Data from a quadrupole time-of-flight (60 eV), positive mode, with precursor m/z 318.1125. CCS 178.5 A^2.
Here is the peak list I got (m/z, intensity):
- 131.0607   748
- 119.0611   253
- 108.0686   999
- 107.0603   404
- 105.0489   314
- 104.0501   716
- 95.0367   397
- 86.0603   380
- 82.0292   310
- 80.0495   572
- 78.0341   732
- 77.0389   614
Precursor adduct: [M+H]+
Which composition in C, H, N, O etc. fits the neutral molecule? C12H19N3O5S
Anyone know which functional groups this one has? amide; methoxy; sulfonamide; pyridine
Tentative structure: CC(NC(=O)c1ccc(S(=O)(=O)NC)nc1)C(OC)OC
